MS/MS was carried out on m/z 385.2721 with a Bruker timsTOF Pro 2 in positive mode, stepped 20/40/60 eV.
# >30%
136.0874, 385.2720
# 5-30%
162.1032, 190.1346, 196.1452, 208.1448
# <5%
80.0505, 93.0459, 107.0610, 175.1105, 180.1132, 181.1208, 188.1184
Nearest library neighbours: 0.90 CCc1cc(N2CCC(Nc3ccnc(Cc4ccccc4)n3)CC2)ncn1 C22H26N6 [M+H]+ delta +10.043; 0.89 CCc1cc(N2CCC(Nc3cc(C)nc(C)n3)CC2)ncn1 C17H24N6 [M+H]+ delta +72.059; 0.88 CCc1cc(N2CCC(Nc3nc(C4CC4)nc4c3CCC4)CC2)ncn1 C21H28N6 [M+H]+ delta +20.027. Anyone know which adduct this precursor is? [M+H]+. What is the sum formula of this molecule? C21H32N6O. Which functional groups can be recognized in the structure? methoxy, piperidine, pyrimidine. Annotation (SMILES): CCc1cc(N2CCC(Nc3cc(COC)nc(C(C)(C)C)n3)CC2)ncn1.
